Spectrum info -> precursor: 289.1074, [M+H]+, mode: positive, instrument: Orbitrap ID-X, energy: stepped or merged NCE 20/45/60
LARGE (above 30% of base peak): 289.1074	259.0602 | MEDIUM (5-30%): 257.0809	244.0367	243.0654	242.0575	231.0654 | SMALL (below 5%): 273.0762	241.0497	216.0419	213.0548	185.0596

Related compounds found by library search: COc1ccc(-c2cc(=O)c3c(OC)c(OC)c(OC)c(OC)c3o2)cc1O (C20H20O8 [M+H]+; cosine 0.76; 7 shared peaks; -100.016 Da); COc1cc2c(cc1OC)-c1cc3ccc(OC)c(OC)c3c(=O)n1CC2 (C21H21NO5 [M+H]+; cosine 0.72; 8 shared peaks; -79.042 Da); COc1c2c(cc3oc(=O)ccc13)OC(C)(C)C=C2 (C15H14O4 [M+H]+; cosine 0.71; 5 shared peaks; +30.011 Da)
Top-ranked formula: C16H16O5
Annotated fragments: 259.0602 C14H11O5+, 257.0809 C15H13O4+, 244.0367 C13H8O5+, 243.0654 C14H11O4+, 242.0575 C14H10O4+
NEUTRAL_LOSSES: CH4O (methanol) to 257.0809
Chemical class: Phenylpropanoids and polyketides > Coumarins and derivatives > Pyranocoumarins
NPClassifier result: Shikimates and Phenylpropanoids; Coumarins
Putative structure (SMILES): COc1c2c(c(OC)c3oc(=O)ccc13)OC(C)(C)C=C2
Identity: Racemosin
Has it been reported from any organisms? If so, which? Atalantia racemosa, Atalantia ceylanica
